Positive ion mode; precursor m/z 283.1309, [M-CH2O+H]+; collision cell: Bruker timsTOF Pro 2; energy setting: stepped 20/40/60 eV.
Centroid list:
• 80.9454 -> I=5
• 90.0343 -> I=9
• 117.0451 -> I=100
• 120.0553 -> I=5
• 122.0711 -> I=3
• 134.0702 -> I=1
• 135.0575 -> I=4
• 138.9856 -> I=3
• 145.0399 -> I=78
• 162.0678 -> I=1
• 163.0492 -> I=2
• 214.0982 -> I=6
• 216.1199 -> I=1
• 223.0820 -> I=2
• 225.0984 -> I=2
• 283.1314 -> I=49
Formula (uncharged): C15H16N6O2
Output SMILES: COC1CC(c2ncn[nH]2)N(C(=O)c2cc3cccn3cn2)C1
Known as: 5-[(2S,4R)-4-methoxy-1-{pyrrolo[1,2-c]pyrimidine-3-carbonyl}pyrrolidin-2-yl]-1H-1,2,4-triazole
